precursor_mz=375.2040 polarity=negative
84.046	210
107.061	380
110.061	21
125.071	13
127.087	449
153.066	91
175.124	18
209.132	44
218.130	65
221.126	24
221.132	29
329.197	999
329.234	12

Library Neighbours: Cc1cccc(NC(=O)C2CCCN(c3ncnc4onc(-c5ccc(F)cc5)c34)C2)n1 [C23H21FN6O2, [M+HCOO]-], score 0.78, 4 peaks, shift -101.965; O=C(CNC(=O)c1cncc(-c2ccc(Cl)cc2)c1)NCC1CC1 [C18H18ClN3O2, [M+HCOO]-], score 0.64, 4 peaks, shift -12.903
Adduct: [M+HCOO]-
Formula: C18H26N4O2
Fragments: 329.197 C18H25N4O2-, 153.066 C7H9N2O2-, 127.087 C6H11N2O-, 107.061 C6H7N2-, 84.046 C4H6NO-
Neutral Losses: CH2O2 (formic acid from the adduct) to 329.197
Name: N-[2-(cyclopropylformamido)ethyl]-1-(5-methylpyridin-2-yl)piperidine-4-carboxamide
Smiles: Cc1ccc(N2CCC(C(=O)NCCNC(=O)C3CC3)CC2)nc1
Instrument: Bruker timsTOF Pro 2
Collision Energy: 40 eV
Ccs: 203.0
